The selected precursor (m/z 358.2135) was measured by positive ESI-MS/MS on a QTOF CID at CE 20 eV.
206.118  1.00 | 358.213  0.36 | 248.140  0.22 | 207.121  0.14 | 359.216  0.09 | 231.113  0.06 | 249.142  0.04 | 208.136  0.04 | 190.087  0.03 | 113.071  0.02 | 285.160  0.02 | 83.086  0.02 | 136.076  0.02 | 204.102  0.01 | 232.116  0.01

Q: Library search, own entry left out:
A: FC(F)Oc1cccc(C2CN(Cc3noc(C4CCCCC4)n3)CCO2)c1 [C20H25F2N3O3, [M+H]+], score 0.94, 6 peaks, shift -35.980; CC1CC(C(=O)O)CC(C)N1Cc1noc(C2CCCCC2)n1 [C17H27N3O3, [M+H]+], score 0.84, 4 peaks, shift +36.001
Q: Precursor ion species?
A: [M+H]+
Q: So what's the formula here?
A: C20H27N3O3
Q: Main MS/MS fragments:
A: 248.140 C13H18N3O2+, 231.113 C13H15N2O2+, 206.118 C12H16NO2+
Q: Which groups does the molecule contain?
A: methoxy; tertiary amine; benzene ring; morpholine
Q: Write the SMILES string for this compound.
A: COc1cccc(C2CN(Cc3noc(C4CCCCC4)n3)CCO2)c1
